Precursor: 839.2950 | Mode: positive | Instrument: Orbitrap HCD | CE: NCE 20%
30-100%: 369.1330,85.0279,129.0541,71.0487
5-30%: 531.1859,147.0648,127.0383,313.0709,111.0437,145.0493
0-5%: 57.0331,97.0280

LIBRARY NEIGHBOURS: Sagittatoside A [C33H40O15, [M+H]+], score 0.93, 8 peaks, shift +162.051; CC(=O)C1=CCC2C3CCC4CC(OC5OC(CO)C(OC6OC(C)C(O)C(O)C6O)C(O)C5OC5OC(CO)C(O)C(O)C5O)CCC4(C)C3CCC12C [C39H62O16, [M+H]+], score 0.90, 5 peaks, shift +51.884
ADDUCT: [M+H]+
FORMULA: C39H50O20
CLASS: Phenylpropanoids and polyketides > Flavonoids > Flavonoid glycosides
NP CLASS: Shikimates and Phenylpropanoids / Flavonoids / Flavonols
SMILES: COc1ccc(-c2oc3c(CC=C(C)C)c(OC4OC(CO)C(O)C(O)C4O)cc(O)c3c(=O)c2OC2OC(C)C(O)C(O)C2OC2OC(CO)C(O)C(O)C2O)cc1
NAME: Epimedin A
MAIN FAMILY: Berberidaceae
